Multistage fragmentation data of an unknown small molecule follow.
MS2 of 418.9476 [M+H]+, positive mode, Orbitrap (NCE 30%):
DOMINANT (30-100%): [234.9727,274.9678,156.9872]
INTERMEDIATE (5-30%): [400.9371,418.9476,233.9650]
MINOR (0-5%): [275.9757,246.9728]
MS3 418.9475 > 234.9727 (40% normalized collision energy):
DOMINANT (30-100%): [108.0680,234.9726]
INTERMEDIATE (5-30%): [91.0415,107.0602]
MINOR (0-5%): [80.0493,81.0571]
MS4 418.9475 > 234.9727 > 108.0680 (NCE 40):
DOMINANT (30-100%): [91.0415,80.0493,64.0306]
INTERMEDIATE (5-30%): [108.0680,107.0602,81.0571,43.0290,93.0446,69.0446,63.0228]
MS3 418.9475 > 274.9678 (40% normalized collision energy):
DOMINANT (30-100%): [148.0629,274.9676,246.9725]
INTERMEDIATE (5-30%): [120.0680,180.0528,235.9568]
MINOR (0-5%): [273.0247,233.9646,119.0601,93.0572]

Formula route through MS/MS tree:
C14H13ClIN2OS+ -(C6H5ClS)-> C8H8IN2O+
What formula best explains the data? C14H12ClIN2OS
Output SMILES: Cc1cc(I)cnc1NC(=O)CSc1ccc(Cl)cc1
